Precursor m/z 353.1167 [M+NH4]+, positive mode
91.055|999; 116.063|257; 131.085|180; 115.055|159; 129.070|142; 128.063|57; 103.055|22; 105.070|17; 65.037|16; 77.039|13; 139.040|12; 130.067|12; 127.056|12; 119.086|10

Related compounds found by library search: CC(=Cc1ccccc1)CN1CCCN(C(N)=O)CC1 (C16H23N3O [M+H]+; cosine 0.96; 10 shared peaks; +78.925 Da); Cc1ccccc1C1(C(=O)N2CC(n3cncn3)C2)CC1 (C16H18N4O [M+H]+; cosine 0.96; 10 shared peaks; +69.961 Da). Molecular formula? C16H17NO5S. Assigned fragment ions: 131.085 C10H11+, 129.070 C10H9+, 128.063 C10H8+, 116.063 C9H8+, 115.055 C9H7+, 91.055 C7H7+. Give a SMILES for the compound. Cc1ccccc1C1(NS(=O)(=O)c2cc(C)c(C(=O)O)o2)CC1. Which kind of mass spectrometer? Bruker timsTOF Pro 2. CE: 60 eV. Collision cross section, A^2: 175.1.
